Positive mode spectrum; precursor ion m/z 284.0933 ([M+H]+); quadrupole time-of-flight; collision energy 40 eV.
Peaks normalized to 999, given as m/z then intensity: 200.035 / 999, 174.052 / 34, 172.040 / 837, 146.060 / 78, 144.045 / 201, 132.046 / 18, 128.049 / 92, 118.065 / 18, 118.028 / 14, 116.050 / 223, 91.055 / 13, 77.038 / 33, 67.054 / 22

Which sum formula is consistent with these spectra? C16H13NO4. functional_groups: carboxylic acid; imide; benzene ring. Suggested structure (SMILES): O=C(O)c1cccc(N2C(=O)C3C4C=CC(C4)C3C2=O)c1. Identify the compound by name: 3-{3,5-dioxo-4-azatricyclo[5.2.1.0,2,6]dec-8-en-4-yl}benzoic acid.
